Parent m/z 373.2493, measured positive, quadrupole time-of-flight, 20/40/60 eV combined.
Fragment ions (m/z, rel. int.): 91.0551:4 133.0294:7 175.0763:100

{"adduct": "[M+H]+", "formula": "C22H32N2O3", "fragments": "175.0763 C11H11O2+; 133.0294 C8H5O2+; 91.0551 C7H7+", "smiles": "CC1CN(C(=O)C(C)(C)C)CC(C)N1C(=O)c1ccc2c(c1)CC(C)(C)O2"}
